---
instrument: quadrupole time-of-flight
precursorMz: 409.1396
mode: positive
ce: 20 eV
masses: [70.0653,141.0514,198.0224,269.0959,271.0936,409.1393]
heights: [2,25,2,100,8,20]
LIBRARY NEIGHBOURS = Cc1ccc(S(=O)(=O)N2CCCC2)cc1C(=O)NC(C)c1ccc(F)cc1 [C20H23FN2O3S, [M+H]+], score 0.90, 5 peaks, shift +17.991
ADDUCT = [M+H]+
FORMULA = C20H22F2N2O3S
SMILES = Cc1ccc(S(=O)(=O)N2CCCC2)cc1C(=O)NC(C)c1ccc(F)c(F)c1
NAME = N-[1-(3,4-difluorophenyl)ethyl]-2-methyl-5-(pyrrolidine-1-sulfonyl)benzamide
